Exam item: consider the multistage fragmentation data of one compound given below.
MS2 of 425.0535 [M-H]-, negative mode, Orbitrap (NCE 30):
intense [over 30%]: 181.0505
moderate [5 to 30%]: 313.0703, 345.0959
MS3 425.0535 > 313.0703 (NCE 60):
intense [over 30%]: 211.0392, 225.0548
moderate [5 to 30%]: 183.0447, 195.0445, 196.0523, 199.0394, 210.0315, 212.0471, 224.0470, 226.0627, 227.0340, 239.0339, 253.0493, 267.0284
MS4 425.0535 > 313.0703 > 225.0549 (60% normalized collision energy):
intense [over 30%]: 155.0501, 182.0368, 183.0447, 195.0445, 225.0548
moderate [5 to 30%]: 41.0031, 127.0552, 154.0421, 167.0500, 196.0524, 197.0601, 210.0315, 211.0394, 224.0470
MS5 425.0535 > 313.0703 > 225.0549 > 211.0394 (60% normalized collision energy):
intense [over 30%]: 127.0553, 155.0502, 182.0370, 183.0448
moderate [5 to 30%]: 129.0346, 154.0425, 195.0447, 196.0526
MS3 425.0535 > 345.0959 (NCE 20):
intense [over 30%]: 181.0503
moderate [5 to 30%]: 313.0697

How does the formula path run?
C18H17O10S- -(CH4O4S)-> C17H13O6-
C18H17O10S- -(O3S)-> C18H17O7-
Provide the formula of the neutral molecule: C18H18O10S
What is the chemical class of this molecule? Benzene and substituted derivatives / Benzophenones
Which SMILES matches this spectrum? COC(=O)c1cc(OS(=O)(=O)O)cc(OC)c1C(=O)c1c(O)cc(C)cc1OC
